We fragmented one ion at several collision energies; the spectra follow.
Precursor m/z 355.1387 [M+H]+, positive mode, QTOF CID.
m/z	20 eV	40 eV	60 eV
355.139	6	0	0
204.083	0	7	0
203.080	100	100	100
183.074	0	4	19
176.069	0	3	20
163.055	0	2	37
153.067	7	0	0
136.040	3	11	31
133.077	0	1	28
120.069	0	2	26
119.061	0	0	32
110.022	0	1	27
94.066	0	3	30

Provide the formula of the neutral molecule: C16H17F3N4O2. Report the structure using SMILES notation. COc1ncccc1C(=O)NC1CCCc2cn(CC(F)(F)F)nc21.
